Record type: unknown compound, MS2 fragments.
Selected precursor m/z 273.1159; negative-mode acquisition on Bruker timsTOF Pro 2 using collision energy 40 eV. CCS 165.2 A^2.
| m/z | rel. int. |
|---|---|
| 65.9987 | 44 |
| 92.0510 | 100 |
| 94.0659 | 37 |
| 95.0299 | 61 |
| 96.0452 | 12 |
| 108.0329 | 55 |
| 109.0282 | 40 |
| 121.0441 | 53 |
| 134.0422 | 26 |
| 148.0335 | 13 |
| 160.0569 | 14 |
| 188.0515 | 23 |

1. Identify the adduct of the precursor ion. [M-H]-
2. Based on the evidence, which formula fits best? C14H15FN4O
3. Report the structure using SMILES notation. Cc1n[nH]nc1C(=O)N(Cc1ccc(F)cc1)C1CC1
